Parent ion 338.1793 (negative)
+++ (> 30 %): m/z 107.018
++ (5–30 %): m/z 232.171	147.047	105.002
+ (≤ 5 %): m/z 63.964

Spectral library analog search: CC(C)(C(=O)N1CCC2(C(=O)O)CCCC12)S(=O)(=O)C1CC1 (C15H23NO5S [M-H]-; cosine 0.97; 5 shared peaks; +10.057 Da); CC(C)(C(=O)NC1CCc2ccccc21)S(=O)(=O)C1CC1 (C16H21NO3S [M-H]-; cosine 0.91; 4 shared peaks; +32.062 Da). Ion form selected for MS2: [M-H]-. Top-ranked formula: C18H29NO3S. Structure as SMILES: CC(C)(C(=O)NCC1C2CC3CC(C2)CC1C3)S(=O)(=O)C1CC1. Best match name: N-[(adamantan-2-yl)methyl]-2-(cyclopropanesulfonyl)-2-methylpropanamide. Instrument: Bruker timsTOF Pro 2. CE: 40 eV. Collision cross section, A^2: 185.7.
